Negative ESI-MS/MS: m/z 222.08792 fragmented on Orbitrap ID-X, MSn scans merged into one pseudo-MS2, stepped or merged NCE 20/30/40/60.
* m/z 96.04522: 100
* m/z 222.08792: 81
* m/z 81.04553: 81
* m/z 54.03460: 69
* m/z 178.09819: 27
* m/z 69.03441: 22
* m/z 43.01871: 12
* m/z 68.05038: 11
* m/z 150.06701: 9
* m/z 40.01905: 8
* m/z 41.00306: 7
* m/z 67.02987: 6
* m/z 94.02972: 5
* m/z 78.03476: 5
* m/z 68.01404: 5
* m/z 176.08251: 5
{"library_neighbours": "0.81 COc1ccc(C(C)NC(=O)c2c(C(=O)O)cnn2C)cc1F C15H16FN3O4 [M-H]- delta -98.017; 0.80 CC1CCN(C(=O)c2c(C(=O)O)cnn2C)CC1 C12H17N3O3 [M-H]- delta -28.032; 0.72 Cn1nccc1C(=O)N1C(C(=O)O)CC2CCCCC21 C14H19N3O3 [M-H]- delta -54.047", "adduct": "[M-H]-", "formula": "C10H13N3O3", "fragments": "96.04522 C5H6NO-, 81.04553 C4H5N2-, 54.03460 C3H4N-", "smiles": "N1(C(=O)c2ccnn2C)CCCC1C(=O)O"}
